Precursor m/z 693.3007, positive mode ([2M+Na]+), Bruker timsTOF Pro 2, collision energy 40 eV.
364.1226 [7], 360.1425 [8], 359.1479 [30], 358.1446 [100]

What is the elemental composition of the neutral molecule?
C18H25NO3S
Identify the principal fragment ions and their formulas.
358.1446 C18H25NNaO3S+
